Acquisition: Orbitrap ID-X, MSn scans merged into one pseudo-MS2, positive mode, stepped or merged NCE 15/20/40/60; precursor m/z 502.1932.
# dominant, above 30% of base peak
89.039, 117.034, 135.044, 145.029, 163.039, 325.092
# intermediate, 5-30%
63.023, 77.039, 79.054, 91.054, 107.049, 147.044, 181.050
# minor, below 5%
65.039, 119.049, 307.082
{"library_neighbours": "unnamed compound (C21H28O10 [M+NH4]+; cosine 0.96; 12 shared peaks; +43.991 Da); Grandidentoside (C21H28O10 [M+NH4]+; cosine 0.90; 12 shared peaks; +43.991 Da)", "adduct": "[M+NH4]+", "candidate_formulas": "C15H27F2N8O4PS (+2.5 ppm), C22H28O12 (+2.7 ppm), C18H34Cl2N6OS2 (-3.9 ppm), C12H25F5N10OS2 (+4.0 ppm); 188 CHNOPSFCl formulas within 5 ppm", "formula": "C22H28O12", "class": "Hydroxycinnamic acids and derivatives", "smiles": "CC(COC1OC(COC(=O)C=Cc2ccc(O)c(O)c2)C(O)C(O)C1O)C1(O)COC(=O)C1"}
